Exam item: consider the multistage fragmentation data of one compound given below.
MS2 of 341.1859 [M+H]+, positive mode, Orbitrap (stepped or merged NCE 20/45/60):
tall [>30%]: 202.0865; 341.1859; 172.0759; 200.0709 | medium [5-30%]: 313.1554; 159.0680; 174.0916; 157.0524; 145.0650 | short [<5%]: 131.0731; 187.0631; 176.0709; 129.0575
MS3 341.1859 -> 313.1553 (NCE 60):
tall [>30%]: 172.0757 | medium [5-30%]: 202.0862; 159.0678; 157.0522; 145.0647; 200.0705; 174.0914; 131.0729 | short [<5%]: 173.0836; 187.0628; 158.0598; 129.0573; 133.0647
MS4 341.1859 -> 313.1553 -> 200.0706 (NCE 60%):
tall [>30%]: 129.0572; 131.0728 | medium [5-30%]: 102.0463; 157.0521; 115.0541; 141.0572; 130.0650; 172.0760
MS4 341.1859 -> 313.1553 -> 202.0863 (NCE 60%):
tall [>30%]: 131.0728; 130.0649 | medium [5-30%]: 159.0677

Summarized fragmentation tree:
C20H25N2O3+ -(C2H4)-> C18H21N2O3+ -(C6H11NO)-> C12H10NO2+
C20H25N2O3+ -(C2H4)-> C18H21N2O3+ -(C6H9NO)-> C12H12NO2+
FORMULA: C20H24N2O3
SMILES: COc1ccc2nc(C)c(C(=O)N3CCOCC4(CCC4)C3)cc2c1
